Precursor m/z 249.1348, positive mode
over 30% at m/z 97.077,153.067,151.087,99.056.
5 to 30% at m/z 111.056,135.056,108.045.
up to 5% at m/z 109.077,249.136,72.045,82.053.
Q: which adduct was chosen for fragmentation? [M+H]+
Formula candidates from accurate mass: C12H16N4O2 (+0.8 ppm), C12H24OS2 (+2.7 ppm), C9H17FN4O3 (-3.8 ppm), C7H16F4N4O (+6.0 ppm), C11H21ClN2O2 (-6.6 ppm); 8 CHNOPSFCl formulas within 10 ppm
So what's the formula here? C12H16N4O2
Major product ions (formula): 153.067 C7H9N2O2+; 151.087 C8H11N2O+; 97.077 C5H9N2+
Output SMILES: Cc1cc(C)n(CCC(=O)Nc2cc(C)on2)n1
Which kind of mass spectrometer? Bruker timsTOF Pro 2
Energy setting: 20/40/60 eV combined
Collision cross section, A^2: 156.6
